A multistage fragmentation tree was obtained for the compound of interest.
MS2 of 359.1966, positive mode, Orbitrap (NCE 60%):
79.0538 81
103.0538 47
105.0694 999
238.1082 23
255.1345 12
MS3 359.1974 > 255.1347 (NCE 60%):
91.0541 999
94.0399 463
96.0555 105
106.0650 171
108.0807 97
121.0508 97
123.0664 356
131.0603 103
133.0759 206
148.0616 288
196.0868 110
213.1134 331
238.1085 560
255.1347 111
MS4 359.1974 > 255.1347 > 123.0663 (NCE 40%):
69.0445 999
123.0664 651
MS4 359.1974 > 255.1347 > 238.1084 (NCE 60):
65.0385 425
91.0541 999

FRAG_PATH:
C21H23N6+ -(C8H8)-> C13H15N6+ -(H3N)-> C13H12N5+
Ionized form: [M+H]+. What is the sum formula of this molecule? C21H22N6. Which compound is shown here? 1-methyl-N~6~-(4-methylbenzyl)-N~4~-(4-methylphenyl)-1H-pyrazolo(3,4-d)pyrimidine-4,6-diamine. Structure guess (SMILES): Cc1ccc(CNc2nc(Nc3ccc(C)cc3)c3cnn(C)c3n2)cc1.
